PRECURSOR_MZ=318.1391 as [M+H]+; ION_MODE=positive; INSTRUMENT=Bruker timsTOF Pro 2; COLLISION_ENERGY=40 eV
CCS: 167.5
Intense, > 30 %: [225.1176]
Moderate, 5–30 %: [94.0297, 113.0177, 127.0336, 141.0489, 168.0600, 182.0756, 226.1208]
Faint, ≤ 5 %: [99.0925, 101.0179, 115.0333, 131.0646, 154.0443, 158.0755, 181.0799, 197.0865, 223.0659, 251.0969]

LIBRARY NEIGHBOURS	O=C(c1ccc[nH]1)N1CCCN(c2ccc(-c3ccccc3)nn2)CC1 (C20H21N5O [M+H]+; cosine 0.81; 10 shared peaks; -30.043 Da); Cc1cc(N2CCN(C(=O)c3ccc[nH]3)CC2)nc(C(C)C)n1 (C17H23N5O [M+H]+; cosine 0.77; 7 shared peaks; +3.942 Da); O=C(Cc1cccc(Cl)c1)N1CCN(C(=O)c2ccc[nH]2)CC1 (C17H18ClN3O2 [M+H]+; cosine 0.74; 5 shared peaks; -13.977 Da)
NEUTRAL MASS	317.1310
CANDIDATE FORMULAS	C10H14F3N9 (-1.9 ppm), C15H19N5OS (+2.5 ppm), C12H15N9O2 (-9.6 ppm); 40 CHNOPSFCl formulas within 10 ppm
FORMULA	C15H19N5OS
FRAGMENTS	225.1176 C10H17N4S+, 182.0756 C8H12N3S+, 168.0600 C7H10N3S+, 127.0336 C5H7N2S+, 94.0297 C5H4NO+
SMILES	O=C(c1ccc[nH]1)N1CCCN(c2nc(C3CC3)ns2)CC1
